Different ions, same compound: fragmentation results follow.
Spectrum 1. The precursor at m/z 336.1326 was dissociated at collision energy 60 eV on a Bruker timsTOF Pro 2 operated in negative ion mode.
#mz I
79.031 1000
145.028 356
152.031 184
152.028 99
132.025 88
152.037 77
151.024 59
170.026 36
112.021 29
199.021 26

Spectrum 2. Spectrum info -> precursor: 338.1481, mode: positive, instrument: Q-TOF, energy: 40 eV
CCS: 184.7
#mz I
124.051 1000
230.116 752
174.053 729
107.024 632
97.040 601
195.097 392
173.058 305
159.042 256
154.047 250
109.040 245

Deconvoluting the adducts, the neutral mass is 337.1399 from 336.1326 as [M-H]-; 337.1408 from 338.1481 as [M+H]+.
What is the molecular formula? C17H18F3N3O
Label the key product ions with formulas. from the [M+H]+ precursor, 230.116 C12H15F3N+, 195.097 C12H13F2+, 174.053 C8H7F3N+, 124.051 C5H6N3O+, 107.024 C5H3N2O+
Name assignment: N-{2,2-dimethyl-1-[3-(trifluoromethyl)phenyl]propyl}pyrimidine-5-carboxamide
Annotation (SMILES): CC(C)(C)C(NC(=O)c1cncnc1)c1cccc(C(F)(F)F)c1
